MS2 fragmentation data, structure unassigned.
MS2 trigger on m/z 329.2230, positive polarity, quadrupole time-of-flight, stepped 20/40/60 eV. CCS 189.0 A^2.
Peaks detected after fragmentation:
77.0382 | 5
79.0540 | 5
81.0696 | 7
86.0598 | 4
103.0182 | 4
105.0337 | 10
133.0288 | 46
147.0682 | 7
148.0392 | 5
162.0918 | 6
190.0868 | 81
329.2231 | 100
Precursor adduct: [M+H]+
Determine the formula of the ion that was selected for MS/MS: C20H29N2O2+
Composition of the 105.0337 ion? C7H5O+
The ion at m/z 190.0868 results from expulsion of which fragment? C9H17N
Which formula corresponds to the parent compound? C20H28N2O2
RDBE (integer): 8
Substructures: amide; benzene ring; pyrrolidine
Canonical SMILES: CCN(C)C(=O)c1cccc(C(=O)N2CCCC2C2CCCC2)c1
